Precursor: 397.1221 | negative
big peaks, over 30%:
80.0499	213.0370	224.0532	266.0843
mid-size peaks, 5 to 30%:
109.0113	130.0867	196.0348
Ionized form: [M-H]-
Candidate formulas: C19H24FO6P (-0.2 ppm), C15H23N6O3PS (+1.0 ppm), C21H22N2O4S (-1.6 ppm), C13H21ClF2N6O4 (+3.2 ppm), C15H27ClN2O6S (+3.9 ppm); 84 CHNOPSFCl formulas within 5 ppm
Which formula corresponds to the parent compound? C21H22N2O4S
Formula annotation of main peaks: 224.0532 C14H10NS-; 130.0867 C6H12NO2-; 80.0499 C5H6N-
Present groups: amide, alcohol, benzene ring, pyrrolidine
Best-matching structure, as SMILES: O=C(C(c1ccccc1)n1sc2ccccc2c1=O)N1CC(CO)C(CO)C1
Instrument: Orbitrap ID-X
CE: NCE 45
